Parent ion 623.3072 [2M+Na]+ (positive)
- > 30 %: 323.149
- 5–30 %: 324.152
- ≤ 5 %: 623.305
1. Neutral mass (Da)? 300.1586
2. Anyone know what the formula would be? C16H20N4O2
3. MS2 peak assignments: 323.149 C16H20N4NaO2+
4. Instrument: Bruker timsTOF Pro 2
5. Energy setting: 20/40/60 eV combined
6. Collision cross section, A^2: 242.1
